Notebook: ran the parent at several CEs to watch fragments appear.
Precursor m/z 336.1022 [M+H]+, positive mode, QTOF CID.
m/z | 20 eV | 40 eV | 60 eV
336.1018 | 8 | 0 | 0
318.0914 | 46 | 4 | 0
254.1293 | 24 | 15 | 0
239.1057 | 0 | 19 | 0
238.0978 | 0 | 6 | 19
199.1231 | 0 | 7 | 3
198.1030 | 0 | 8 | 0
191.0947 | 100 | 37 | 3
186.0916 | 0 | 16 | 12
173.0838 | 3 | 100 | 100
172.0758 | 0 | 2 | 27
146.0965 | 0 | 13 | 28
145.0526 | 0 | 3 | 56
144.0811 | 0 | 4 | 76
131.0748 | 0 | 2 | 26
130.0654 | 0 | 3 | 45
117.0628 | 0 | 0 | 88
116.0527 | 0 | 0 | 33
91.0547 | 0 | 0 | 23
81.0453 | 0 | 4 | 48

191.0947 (C11H13NO2+) dominates at low energy and 173.0838 (C11H11NO+) at high energy.
1. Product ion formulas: 318.0914 C15H16N3O3S+; 191.0947 C11H13NO2+; 173.0838 C11H11NO+; 172.0758 C11H10NO+; 146.0965 C10H12N+; 145.0526 C9H7NO+; 144.0811 C10H10N+; 130.0654 C9H8N+
2. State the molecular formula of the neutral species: C15H17N3O4S
3. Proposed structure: Cn1nccc1S(=O)(=O)Nc1cc2c(cc1C(=O)O)CCCC2
